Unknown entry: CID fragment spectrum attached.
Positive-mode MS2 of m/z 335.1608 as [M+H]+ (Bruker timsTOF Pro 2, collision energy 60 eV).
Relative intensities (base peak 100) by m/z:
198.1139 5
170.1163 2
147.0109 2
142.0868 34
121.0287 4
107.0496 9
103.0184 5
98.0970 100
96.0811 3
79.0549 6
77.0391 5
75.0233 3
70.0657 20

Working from [M+H]+: M = 335.1608 - 1.0073 = 334.1535 Da.
Only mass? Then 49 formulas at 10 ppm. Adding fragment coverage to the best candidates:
C10H22N8O3S -0.1 ppm, 97%
C17H22N2O5 +2.0 ppm, 98%
C11H23N6O4P +5.0 ppm, 96%
C15H19FN6O2 -5.5 ppm, 97%
C16H23N4O2P -7.0 ppm, 98%
Result: C17H22N2O5 (+2.0 ppm, RDBE 8). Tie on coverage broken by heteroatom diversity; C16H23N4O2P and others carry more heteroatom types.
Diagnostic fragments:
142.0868 C7H12NO2+, loss of C10H11NO3
107.0496 C7H7O+, loss of C10H16N2O4
98.0970 C6H12N+, loss of C11H11NO5
79.0549 C6H7+, loss of C11H16N2O5
70.0657 C4H8N+, loss of C13H15NO5
Putative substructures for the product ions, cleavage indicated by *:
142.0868 *N1CCCC(C)C1C(=O)O
107.0496 *COc1ccc(*)cc1
98.0970 *C1C(C)CCCN1*
79.0549 *c1ccc(*)cc1
The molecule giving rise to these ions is c1(C(N)=O)ccc(OCCC(=O)N2CCCC(C)C2C(=O)O)cc1 (C17H22N2O5).
